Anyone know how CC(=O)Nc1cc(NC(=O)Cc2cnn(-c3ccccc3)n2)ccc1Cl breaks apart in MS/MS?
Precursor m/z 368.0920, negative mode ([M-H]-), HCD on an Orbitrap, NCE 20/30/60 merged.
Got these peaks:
       MZ         I assignment
=============================
  91.0425        13    C6H5N-
  92.0503        13    C6H6N-
 102.0347        32    C7H4N-
 131.0610        62   C8H7N2-
 147.0563         3  C8H7N2O-
 158.0718        53   C9H8N3-
 183.0325        15 C8H8ClN2O-
 184.0511       100 C10H6N3O-
 209.0117        85 C9H6ClN2O2-
 368.0916        74 C18H15ClN5O2-
